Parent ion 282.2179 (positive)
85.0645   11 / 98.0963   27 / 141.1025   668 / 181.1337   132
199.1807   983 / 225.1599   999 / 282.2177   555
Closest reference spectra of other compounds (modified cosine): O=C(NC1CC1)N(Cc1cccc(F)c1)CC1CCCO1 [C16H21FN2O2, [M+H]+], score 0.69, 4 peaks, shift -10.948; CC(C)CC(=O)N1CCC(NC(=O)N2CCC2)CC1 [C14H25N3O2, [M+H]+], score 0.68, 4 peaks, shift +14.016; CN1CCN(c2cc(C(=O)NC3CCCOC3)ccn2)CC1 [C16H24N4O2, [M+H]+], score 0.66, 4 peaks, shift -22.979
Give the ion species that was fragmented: [M+H]+
State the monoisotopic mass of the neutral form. 281.2103
Possible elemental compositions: C15H27N3O2 (+1.1 ppm), C10H28ClN7 (+4.1 ppm), C8H24FN9O (+6.5 ppm), C13H26F3N3 (+9.7 ppm); 6 CHNOPSFCl formulas within 10 ppm
Formula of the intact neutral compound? C15H27N3O2
Note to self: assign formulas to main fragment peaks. 225.1599 C12H21N2O2+, 199.1807 C11H23N2O+, 141.1025 C7H13N2O+
Can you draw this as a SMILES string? C=CCNC(=O)N1CCCC(CNC(=O)C(C)(C)C)C1
Instrument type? Bruker timsTOF Pro 2
Energy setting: 20 eV
CCS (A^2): 171.0
